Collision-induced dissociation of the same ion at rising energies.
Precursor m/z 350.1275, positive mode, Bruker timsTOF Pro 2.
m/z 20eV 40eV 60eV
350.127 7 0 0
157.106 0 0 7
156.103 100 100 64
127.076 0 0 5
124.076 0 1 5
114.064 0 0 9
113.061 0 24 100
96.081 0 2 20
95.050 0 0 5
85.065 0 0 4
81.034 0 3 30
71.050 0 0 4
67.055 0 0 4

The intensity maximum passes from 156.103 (C8H14NO2+) at low energy to 113.061 (C6H9O2+) at high energy.
Q: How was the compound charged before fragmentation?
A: [M+H]+
Q: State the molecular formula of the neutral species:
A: C17H20ClN3O3
Q: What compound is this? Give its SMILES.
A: COC(=O)C1CCN(CCc2nc(-c3cccc(Cl)c3)no2)CC1
Q: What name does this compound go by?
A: methyl 1-{2-[3-(3-chlorophenyl)-1,2,4-oxadiazol-5-yl]ethyl}piperidine-4-carboxylate
